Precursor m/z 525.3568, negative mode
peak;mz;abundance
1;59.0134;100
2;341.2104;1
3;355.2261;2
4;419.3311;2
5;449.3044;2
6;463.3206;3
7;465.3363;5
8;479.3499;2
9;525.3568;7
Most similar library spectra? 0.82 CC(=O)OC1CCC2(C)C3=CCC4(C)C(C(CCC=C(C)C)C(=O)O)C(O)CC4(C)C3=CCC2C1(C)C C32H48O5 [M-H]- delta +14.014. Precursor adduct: [M-H]-. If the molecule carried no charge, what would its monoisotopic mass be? 526.3658. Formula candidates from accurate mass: C20H48FN10O3P (+1.6 ppm), C27H43FN10 (-2.9 ppm), C33H50O5 (-3.3 ppm), C24H47ClN10O (+3.4 ppm), C24H46F4N6O2 (+4.3 ppm); 49 CHNOPSFCl formulas within 5 ppm. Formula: C33H50O5. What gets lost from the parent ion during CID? C2H4O2 (acetic acid) to 465.3363. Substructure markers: 59.0134 = acetate or sugar cross-ring ion. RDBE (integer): 9. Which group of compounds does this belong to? Lipids and lipid-like molecules > Prenol lipids > Triterpenoids. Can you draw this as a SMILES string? C=C(CCC(C(=O)O)C1C(O)CC2(C)C3=CCC4C(C)(CCC(OC(C)=O)C4(C)C)C3=CCC12C)C(C)C. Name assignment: dehydropachymic acid. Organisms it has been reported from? Wolfiporia extensa. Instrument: Orbitrap ID-X. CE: 60% (normalized).
